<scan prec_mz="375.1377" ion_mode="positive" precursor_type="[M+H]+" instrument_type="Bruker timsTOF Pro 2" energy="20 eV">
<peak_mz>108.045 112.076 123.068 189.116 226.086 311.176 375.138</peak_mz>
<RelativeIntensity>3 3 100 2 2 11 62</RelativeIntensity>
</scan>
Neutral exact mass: 374.1300
Q: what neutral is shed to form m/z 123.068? C12H14NO3S
Neutral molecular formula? C19H22N2O4S
Calc. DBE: 10
Predicted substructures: amide; methoxy; aniline nitrogen; sulfonamide; benzene ring; piperidine
Deduced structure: O=S(=O)(Nc1ccccc1OC)c1ccc(C(=O)N2CCCCC2)cc1
